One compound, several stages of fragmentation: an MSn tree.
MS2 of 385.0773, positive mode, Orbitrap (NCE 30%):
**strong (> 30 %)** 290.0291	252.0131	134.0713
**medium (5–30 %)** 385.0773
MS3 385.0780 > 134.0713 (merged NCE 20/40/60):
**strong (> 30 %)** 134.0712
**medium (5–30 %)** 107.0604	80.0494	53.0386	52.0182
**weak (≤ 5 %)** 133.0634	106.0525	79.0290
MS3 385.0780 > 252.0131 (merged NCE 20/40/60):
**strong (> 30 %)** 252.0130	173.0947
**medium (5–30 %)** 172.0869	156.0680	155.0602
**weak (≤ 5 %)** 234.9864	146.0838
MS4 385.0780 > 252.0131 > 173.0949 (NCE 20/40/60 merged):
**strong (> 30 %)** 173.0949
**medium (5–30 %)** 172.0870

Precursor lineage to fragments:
C17H18BrN6+ -(C10H10BrN3)-> C7H8N3+
C17H18BrN6+ -(C7H7N3)-> C10H11BrN3+ -(Br)-> C10H11N3+
Name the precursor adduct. [M+H]+
Top-ranked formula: C17H17BrN6
Predicted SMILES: Cc1nc2nc(NC3CN(c4cnccn4)C3)ccc2c(C)c1Br
